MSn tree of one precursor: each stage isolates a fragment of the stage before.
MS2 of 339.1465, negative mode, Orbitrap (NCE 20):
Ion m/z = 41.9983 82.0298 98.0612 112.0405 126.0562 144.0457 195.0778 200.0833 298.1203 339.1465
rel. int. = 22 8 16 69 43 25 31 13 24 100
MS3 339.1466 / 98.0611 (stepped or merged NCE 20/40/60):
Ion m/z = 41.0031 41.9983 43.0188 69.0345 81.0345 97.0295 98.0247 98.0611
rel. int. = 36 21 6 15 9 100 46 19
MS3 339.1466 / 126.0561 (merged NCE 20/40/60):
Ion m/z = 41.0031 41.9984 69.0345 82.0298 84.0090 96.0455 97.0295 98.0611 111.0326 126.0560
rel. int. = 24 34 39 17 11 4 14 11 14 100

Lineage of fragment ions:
C18H19N4O3-, minus C13H11N3O2 gives C5H8NO-
C18H19N4O3-, minus C12H11N3O gives C6H8NO2-
{"adduct": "[M-H]-", "formula": "C18H20N4O3", "smiles": "o1nc(C)c(CC(=O)NCC(O)c2ccc(-n3cccn3)cc2)c1C"}
